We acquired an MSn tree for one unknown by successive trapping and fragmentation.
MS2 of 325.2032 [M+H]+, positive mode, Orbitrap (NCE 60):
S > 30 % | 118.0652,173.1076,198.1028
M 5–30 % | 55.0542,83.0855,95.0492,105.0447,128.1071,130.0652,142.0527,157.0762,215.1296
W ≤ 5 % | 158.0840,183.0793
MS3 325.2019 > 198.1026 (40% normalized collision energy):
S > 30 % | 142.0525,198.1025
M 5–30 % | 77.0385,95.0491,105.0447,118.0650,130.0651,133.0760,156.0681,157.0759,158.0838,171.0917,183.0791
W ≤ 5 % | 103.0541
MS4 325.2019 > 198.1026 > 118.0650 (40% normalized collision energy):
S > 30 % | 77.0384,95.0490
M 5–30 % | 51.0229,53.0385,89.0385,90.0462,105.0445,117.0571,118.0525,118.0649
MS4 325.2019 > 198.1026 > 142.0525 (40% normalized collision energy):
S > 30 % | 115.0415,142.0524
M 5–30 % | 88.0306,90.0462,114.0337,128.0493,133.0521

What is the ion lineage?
C19H25N4O+ -(C7H13NO)-> C12H12N3+
Formula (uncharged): C19H24N4O. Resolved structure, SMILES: Cc1nn(-c2ccccc2)c(C)c1C=NNC(=O)C1CCCCC1.
